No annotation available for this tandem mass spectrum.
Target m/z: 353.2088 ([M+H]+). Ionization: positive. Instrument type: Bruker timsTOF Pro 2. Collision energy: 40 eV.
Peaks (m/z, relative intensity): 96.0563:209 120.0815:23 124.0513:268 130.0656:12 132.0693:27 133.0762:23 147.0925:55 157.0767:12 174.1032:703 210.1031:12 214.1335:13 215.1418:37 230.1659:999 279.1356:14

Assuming [M+H]+, what neutral mass results? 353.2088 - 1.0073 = 352.2015 Da.
Tolerance 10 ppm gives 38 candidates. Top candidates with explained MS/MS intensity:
C19H24N6O +1.0 ppm, 100%
C16H25FN6O2 -2.2 ppm, 99%
C17H29N4O2P -3.7 ppm, 99%
C16H28N6OS -8.5 ppm, 99%
Equal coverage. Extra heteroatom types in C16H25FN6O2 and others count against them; C19H24N6O stands (+1.0 ppm, RDBE 11).
Fragment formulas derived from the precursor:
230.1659 C14H20N3+, loss of C5H5N3O
174.1032 C10H12N3+, loss of C9H13N3O
124.0513 C5H6N3O+, loss of C14H19N3
96.0563 C4H6N3+, loss of C15H19N3O
Identified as N-[3-tert-butyl-1-(3-methylphenyl)-1H-pyrazol-5-yl]-3-(4H-1,2,4-triazol-3-yl)propanamide (C19H24N6O); SMILES: Cc1cccc(-n2nc(C(C)(C)C)cc2NC(=O)CCc2nnc[nH]2)c1
